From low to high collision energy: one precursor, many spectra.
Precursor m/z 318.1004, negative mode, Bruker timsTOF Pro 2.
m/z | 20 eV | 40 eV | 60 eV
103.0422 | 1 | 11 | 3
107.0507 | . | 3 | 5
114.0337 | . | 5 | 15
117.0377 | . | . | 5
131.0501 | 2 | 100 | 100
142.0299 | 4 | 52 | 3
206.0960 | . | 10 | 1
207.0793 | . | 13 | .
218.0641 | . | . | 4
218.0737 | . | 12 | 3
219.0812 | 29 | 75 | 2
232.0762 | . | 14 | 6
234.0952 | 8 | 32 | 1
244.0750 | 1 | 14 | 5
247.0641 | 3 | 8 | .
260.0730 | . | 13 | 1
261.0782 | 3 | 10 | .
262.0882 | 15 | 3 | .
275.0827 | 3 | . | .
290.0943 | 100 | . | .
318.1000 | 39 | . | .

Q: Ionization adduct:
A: [M-H]-
Q: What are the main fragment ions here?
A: 232.0762 C16H10NO-; 206.0960 C15H12N-; 142.0299 C9H4NO-; 131.0501 C9H7O-; 114.0337 C8H4N-; 103.0422 C7H5N-
Q: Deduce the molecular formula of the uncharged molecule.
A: C17H13N5O2
Q: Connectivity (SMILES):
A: c1cc2oc(C(=O)Nc3cccc(-c4nnn[nH]4)c3)cc2cc1C
